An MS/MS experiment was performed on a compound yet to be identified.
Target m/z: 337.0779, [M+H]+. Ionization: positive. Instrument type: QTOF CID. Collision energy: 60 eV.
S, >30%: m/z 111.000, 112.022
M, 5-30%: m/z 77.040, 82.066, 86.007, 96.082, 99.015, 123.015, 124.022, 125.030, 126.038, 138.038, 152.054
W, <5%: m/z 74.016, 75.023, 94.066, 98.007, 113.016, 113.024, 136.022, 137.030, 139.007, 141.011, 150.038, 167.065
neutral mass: 336.0699
fragments: 138.038 C7H8NS+, 126.038 C6H8NS+, 125.030 C6H7NS+, 124.022 C6H6NS+, 123.015 C6H5NS+, 112.022 C5H6NS+, 111.000 C6H4Cl+, 99.015 C4H5NS+
formula: C16H17ClN2O2S
rdbe: 9
smiles: O=C(COc1ccc(Cl)cc1)N1CCC(c2nccs2)CC1
name: 2-(4-chlorophenoxy)-1-[4-(1,3-thiazol-2-yl)piperidin-1-yl]ethan-1-one
